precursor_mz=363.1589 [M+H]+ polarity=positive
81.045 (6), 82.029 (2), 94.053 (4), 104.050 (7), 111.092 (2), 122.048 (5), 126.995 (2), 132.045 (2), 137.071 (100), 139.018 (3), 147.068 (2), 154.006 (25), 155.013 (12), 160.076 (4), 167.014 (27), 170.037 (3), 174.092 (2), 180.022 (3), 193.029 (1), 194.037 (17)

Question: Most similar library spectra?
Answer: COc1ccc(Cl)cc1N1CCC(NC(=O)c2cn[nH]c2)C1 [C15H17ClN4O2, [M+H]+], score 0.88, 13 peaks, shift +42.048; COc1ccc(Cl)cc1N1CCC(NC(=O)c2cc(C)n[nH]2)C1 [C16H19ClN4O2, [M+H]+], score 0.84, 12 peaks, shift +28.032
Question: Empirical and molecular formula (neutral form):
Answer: C18H23ClN4O2
Question: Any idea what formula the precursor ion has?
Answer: C18H24ClN4O2+
Question: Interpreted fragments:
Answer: 194.037 C10H9ClNO+, 180.022 C9H7ClNO+, 160.076 C10H10NO+, 154.006 C7H5ClNO+, 137.071 C7H9N2O+, 104.050 C7H6N+, 94.053 C5H6N2+, 81.045 C4H5N2+
Question: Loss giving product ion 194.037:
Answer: C8H15N3O
Question: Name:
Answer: N-[1-(5-chloro-2-methoxyphenyl)pyrrolidin-3-yl]-3-ethyl-1-methyl-1H-pyrazole-5-carboxamide
Question: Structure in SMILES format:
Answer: c1c(CC)nn(C)c1C(=O)NC1CCN(c2cc(Cl)ccc2OC)C1
Question: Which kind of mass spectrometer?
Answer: Bruker timsTOF Pro 2
Question: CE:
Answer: 60 eV
Question: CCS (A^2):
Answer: 192.6
